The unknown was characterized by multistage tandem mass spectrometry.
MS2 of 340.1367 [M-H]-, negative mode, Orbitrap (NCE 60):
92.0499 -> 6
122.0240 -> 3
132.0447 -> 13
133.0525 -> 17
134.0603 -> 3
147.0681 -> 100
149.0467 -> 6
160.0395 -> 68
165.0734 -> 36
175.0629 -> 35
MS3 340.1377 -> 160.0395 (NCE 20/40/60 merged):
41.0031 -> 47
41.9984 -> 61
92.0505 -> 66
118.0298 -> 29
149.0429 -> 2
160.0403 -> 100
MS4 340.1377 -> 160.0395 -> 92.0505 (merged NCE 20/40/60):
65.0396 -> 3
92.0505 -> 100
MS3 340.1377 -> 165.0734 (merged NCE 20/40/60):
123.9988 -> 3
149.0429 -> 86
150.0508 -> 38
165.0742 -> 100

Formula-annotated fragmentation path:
C20H22NO2S- -(C11H16S)-> C9H6NO2- -(C3O2)-> C6H6N-
C20H22NO2S- -(C10H9NO2)-> C10H13S-
Which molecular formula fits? C20H23NO2S. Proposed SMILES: CC(=O)Nc1ccc(C(=O)CSc2ccc(C(C)(C)C)cc2)cc1.
